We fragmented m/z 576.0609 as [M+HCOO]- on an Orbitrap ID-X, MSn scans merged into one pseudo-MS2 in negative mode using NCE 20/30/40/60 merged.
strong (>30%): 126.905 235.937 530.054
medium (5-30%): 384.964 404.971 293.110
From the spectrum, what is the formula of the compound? C21H21F3IN3O2. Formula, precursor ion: C22H22F3IN3O4-. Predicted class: Benzene and substituted derivatives / Benzoic acids and derivatives. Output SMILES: Fc1cc(I)ccc1Nc1c(C(=O)N2CC(O)(C3CCCCN3)C2)ccc(F)c1F. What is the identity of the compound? Cobimetinib.
